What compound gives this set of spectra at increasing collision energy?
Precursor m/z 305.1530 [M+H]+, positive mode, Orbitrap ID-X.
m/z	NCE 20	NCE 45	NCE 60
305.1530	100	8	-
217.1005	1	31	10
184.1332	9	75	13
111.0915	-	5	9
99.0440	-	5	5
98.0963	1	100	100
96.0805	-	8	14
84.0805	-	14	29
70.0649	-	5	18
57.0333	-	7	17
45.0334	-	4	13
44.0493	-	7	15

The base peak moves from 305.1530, C13H25N2O4S+, at the lowest energy to 98.0963, C6H12N+, at the highest.
Question: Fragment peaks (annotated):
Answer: 217.1005 C9H17N2O2S+, 184.1332 C10H18NO2+, 98.0963 C6H12N+, 96.0805 C6H10N+, 84.0805 C5H10N+, 70.0649 C4H8N+, 57.0333 C3H5O+, 45.0334 C2H5O+
Question: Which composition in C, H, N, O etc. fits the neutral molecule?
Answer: C13H24N2O4S
Question: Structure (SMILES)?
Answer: O1CCOC(CN2CCCC(NS(=O)(=O)C3CC3)C2)C1
Question: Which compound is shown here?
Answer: N-{1-[(1,4-dioxan-2-yl)methyl]piperidin-3-yl}cyclopropanesulfonamide
